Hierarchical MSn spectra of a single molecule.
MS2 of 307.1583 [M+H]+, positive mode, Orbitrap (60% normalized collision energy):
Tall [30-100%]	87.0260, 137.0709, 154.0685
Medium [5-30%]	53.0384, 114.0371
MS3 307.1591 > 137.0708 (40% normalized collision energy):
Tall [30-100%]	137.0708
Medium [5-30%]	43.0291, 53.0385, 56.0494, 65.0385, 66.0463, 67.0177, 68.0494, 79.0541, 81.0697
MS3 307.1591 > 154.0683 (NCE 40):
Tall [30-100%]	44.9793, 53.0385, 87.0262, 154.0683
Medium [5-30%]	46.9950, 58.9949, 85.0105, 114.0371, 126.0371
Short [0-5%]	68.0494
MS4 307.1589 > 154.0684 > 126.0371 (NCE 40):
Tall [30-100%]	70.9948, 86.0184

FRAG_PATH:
C15H23N4OS+ -(C8H14N2S)-> C7H9N2O+
C15H23N4OS+ -(C7H11N3O)-> C8H12NS+ -(C2H4)-> C6H8NS+
{"formula": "C15H22N4OS", "smiles": "Cc1nc(C(C)(C)NC(=O)c2c(C)nn(C)c2C)sc1C"}
